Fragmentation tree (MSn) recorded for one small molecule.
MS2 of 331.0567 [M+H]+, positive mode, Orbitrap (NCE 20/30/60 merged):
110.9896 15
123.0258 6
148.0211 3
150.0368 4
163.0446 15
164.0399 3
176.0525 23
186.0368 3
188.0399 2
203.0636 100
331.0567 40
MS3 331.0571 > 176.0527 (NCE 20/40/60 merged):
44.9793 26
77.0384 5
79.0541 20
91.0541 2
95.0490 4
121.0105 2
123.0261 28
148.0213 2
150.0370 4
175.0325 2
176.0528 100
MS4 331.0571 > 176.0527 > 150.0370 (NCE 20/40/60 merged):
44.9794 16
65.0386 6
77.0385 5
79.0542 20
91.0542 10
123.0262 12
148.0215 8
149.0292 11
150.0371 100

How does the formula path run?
C16H15N2O2S2+ -(C6H5NO2S)-> C10H10NS+ -(C2H2)-> C8H8NS+
1. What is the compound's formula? C16H14N2O2S2
2. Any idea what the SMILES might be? Cc1cccc2sc(N3CC(OC(=O)c4ccsc4)C3)nc12
